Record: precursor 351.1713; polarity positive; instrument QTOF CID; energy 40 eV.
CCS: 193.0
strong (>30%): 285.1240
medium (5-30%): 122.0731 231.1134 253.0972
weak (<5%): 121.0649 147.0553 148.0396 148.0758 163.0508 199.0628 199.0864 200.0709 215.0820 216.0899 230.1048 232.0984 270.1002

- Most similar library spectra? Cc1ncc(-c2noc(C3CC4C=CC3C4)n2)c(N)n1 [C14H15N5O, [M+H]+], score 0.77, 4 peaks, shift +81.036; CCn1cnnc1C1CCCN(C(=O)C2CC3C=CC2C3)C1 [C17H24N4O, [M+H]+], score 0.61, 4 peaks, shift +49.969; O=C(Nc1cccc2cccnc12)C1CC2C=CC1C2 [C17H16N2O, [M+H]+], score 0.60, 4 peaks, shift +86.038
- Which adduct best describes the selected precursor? [M+H]+
- neutral_monoisotopic_mass: 350.1630
- Neutral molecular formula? C21H22N2O3
- Formula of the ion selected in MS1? C21H23N2O3+
- Elucidated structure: COc1cc(C)ccc1Oc1ccc(NC(=O)C2CC3C=CC2C3)cn1
